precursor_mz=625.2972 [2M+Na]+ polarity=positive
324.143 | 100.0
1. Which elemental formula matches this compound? C15H19N5O2
2. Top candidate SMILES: O=C(NCc1cc2n(n1)CCCO2)c1cnn(C2CCC2)c1
3. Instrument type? Bruker timsTOF Pro 2
4. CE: 60 eV
5. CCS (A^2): 248.6
